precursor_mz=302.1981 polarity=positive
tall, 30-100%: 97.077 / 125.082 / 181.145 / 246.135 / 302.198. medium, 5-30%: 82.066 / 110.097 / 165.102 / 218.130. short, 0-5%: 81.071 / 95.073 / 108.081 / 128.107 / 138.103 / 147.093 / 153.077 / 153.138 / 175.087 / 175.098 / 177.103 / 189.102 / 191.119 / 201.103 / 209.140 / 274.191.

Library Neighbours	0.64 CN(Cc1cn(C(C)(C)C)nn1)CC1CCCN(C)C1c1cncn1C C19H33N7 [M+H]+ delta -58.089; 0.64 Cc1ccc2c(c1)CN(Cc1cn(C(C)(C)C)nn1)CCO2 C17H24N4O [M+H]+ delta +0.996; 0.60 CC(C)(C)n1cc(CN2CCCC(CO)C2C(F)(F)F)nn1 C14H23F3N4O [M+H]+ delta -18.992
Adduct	[M+H]+
Candidate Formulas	C8H25ClFN9 (+0.9 ppm), C16H23N5O (+1.9 ppm), C16H31NS2 (+3.4 ppm); 10 CHNOPSFCl formulas within 10 ppm
Formula	C16H23N5O
Fragments	246.135 C12H16N5O+, 181.145 C9H17N4+, 177.103 C10H13N2O+, 175.098 C9H11N4+, 175.087 C10H11N2O+, 165.102 C9H13N2O+, 138.103 C7H12N3+, 125.082 C5H9N4+
Name	2-{[(1-tert-butyl-1H-1,2,3-triazol-4-yl)methyl](methyl)amino}-N-phenylacetamide
Smiles	n1nc(CN(C)CC(=O)Nc2ccccc2)cn1C(C)(C)C
Instrument	Bruker timsTOF Pro 2
Collision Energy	20 eV
Ccs	179.1
